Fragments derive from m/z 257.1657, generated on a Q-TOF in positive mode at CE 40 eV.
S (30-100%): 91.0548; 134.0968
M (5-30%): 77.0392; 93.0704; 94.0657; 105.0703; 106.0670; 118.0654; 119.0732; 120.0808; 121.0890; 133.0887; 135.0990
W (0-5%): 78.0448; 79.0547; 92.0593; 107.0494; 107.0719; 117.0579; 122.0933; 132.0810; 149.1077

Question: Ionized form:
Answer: [M+H]+
Question: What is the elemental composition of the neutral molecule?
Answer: C16H20N2O
Question: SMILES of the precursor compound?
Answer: CN(C)c1cccc(CNCc2cccc(O)c2)c1
